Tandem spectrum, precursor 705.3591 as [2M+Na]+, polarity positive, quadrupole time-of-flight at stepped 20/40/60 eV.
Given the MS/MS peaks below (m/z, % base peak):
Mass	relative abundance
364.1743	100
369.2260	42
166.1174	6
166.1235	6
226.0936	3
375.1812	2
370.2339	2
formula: C18H23N5O2
fragments: 364.1743 C18H23N5NaO2+
smiles: CC(C)C(=O)Nc1cc(C(=O)N2CCC(c3cn[nH]c3)CC2)ccn1
